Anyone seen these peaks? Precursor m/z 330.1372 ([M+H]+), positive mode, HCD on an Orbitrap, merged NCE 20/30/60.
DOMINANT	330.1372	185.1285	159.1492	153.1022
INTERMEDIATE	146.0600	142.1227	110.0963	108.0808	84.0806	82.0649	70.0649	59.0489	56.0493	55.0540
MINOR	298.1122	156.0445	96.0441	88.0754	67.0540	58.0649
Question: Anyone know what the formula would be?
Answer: C15H21ClFN3O2
Question: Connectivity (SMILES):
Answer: COCCN1CCC(CNC(=O)Nc2ccc(F)c(Cl)c2)C1
